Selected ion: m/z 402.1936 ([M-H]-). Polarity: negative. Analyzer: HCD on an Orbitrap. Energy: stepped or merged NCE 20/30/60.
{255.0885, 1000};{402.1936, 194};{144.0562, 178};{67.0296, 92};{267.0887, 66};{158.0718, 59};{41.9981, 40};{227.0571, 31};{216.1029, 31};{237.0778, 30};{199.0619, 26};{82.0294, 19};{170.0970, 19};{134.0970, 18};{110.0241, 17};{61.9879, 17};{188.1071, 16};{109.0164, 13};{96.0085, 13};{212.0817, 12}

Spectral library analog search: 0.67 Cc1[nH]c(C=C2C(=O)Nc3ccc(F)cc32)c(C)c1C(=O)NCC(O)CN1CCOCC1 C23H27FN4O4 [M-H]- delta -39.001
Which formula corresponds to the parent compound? C23H25N5O2
Which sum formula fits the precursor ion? C23H24N5O2-
Key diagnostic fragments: 41.9981 = cyanate
Moieties: amide; lactam; benzene ring; pyridine; imidazole
Which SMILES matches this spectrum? Cc1cc(C)c(N2CC(C(=O)NCc3ccnc(-n4ccnc4)c3)CC2=O)c(C)c1
